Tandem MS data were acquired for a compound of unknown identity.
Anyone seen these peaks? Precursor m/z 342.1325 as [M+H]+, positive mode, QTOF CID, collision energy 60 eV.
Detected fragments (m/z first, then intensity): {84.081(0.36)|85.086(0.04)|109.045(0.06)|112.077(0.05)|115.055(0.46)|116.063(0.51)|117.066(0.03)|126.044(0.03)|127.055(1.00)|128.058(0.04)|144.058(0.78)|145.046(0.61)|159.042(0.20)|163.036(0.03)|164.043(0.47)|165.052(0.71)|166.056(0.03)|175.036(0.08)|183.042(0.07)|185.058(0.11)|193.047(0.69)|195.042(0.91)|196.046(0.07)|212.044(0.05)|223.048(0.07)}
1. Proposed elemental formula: C17H18F3NO3
2. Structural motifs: carboxylic acid; amide; benzene ring; pyrrolidine; trifluoromethyl
3. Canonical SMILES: CC1(C(=O)O)CCN(C(=O)C2CC2c2ccc(C(F)(F)F)cc2)C1
